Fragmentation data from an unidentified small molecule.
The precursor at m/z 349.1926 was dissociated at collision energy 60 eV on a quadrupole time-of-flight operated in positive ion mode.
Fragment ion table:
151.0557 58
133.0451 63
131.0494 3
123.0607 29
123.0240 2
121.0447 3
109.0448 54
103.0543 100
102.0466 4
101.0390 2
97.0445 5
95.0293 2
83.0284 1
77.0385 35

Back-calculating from [M+H]+, 349.1926 - 1.0073 yields a neutral mass of 348.1853 Da.
Note: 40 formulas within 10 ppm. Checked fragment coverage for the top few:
C19H25FN2O3 +1.2 ppm, 100%
C13H26FN6O2P +4.1 ppm, 82%
C17H22F2N6 -6.0 ppm, 82%
C15H21FN8O +8.9 ppm, 100%
On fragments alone C19H25FN2O3 and C15H21FN8O are a draw. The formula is C19H25FN2O3 (+1.2 ppm, RDBE 8).
Consistent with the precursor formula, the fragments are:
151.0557 C9H8FO+, loss of C10H18N2O2
133.0451 C9H6F+, loss of C10H20N2O3
109.0448 C7H6F+, loss of C12H20N2O3; fluorobenzyl
103.0543 C8H7+, loss of C11H19FN2O3
77.0385 C6H5+, loss of C13H21FN2O3; phenyl
This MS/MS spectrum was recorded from CCc1ccc(F)cc1C(=O)N1CCC(C2CCC(C(N)=O)O2)CC1, which has the formula C19H25FN2O3.
